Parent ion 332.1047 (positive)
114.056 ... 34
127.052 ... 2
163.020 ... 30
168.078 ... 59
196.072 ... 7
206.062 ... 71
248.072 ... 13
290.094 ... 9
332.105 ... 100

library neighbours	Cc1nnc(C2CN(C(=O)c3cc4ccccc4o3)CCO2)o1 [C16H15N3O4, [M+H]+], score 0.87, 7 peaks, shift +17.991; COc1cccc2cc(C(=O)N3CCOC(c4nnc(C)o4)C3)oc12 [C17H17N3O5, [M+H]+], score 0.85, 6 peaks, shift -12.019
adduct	[M+H]+
candidate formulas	C16H14FN3O4 (+1.8 ppm), C9H22N3O6PS (+2.2 ppm), C12H18F4NO3P (+4.2 ppm); 70 CHNOPSFCl formulas within 10 ppm
formula	C16H14FN3O4
fragments	290.094 C14H13FN3O3+, 248.072 C13H11FNO3+, 206.062 C11H9FNO2+, 196.072 C8H10N3O3+, 163.020 C9H4FO2+, 114.056 C5H8NO2+
smiles	Fc1ccc2oc(C(=O)N3CCOC(c4nnc(C)o4)C3)cc2c1
instrument	Bruker timsTOF Pro 2
collision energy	20 eV
ccs	173.1
